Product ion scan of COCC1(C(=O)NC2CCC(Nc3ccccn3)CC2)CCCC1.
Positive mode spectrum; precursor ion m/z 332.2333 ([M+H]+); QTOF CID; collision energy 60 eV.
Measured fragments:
77.039; 7 (C6H5+) | 78.034; 17 (C5H4N+) | 79.054; 44 (C6H7+) | 81.070; 100 (C6H9+) | 83.086; 3 (C6H11+) | 95.061; 34 (C5H7N2+) | 113.097; 4 (C7H13O+) | 119.061; 4 (C7H7N2+) | 133.076; 6 (C8H9N2+)
